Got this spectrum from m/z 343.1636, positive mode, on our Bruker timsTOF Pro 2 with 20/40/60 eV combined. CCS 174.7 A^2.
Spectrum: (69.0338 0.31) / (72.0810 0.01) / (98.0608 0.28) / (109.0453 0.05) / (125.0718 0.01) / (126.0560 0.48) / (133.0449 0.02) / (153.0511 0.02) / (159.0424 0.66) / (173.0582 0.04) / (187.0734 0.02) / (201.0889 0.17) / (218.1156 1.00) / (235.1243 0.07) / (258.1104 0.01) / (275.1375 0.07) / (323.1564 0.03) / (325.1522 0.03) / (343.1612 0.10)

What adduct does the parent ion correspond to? [M+H]+
Give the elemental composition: C17H21F3N2O2
Structure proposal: CC(C)(CNC(=O)CNC(=O)C1CC1)c1cccc(C(F)(F)F)c1
